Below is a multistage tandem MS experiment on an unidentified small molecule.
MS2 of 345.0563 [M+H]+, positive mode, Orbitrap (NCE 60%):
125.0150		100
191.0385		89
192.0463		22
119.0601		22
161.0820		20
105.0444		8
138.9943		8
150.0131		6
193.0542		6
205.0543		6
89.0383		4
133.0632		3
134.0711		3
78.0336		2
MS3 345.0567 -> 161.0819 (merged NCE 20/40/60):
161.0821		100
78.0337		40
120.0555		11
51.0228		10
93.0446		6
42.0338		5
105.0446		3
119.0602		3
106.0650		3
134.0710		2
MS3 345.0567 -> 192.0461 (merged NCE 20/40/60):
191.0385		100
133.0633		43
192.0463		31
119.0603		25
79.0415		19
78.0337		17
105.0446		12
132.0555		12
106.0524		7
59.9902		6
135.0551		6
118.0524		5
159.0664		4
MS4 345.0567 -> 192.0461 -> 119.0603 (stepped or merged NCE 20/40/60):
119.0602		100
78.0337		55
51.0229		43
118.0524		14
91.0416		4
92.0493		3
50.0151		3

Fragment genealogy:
C16H14ClN4OS+ -(C8H5ClOS)-> C8H9N4+
C16H14ClN4OS+ -(C8H6ClO)-> C8H8N4S+
{"formula": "C16H13ClN4OS", "smiles": "Cn1c(SCC(=O)c2ccc(Cl)cc2)nnc1-c1cccnc1"}
